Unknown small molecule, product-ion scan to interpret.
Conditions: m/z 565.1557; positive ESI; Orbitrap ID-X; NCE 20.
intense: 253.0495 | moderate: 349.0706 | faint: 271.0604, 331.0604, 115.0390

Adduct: [M+H]+
Neutral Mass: 564.1479
Precursor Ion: C26H29O14+
Fragments: 349.0706 C20H13O6+, 253.0495 C15H9O4+
Formula: C26H28O14
Np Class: Polyketides > Polycyclic aromatic polyketides > Anthraquinones and anthrones
Groups: ketone; phenol; alcohol; glycoside; benzene ring
Name: Lucidin-3-O-primveroside
Smiles: O=C1c2ccccc2C(=O)c2c1cc(OC1OC(COC3OCC(O)C(O)C3O)C(O)C(O)C1O)c(CO)c2O
